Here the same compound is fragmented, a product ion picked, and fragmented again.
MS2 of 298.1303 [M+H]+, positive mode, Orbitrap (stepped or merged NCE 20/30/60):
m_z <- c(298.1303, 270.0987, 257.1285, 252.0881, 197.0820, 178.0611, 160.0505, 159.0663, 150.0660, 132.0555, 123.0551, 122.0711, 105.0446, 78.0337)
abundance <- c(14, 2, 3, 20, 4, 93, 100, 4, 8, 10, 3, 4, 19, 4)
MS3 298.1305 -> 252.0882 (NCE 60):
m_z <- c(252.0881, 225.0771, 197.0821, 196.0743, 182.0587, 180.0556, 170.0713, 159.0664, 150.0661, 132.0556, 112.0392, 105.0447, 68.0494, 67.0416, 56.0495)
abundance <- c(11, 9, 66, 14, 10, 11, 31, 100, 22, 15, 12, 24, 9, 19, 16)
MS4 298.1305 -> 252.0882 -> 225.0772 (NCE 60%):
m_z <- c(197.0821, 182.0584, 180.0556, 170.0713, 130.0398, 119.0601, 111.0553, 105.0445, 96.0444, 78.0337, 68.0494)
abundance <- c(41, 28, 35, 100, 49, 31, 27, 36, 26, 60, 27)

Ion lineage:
C15H16N5O2+ -(C2H6O)-> C13H10N5O+ -(CHN)-> C12H9N4O+
Formula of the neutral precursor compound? C15H15N5O2. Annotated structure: CCOc1ncccc1NC(=O)c1cnn2ccc(C)nc12.
